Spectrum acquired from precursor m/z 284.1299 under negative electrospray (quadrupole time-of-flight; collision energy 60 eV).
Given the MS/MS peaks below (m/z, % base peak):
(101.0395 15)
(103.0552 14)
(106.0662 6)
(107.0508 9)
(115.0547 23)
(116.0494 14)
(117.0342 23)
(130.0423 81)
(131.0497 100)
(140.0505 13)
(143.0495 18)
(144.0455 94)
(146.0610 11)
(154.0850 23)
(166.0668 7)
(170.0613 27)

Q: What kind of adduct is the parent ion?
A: [M-H]-
Q: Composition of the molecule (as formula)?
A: C17H19NO3
Q: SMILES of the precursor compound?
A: O=C(O)C1CC12CCN(C(=O)C1Cc3ccccc31)CC2
